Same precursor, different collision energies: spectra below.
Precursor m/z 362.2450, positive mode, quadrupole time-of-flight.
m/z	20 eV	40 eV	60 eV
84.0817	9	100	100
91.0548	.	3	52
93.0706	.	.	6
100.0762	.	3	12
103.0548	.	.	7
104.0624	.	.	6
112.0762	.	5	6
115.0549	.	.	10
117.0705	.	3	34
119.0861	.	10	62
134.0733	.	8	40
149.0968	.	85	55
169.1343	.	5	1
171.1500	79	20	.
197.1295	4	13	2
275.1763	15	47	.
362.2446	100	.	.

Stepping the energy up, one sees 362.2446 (C20H32N3O3+) lose its lead to 84.0817 (C5H10N+).
Adduct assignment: [M+H]+
Q: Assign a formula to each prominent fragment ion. 275.1763 C16H23N2O2+, 197.1295 C10H17N2O2+, 171.1500 C9H19N2O+, 149.0968 C10H13O+, 134.0733 C7H8N3+, 119.0861 C9H11+, 117.0705 C9H9+, 100.0762 C5H10NO+
Neutral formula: C20H31N3O3
Deduced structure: COc1ccc(C)cc1CCNC(=O)N1CCCC1CN1CCOCC1
Name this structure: (2S)-N-[2-(2-methoxy-5-methylphenyl)ethyl]-2-[(morpholin-4-yl)methyl]pyrrolidine-1-carboxamide
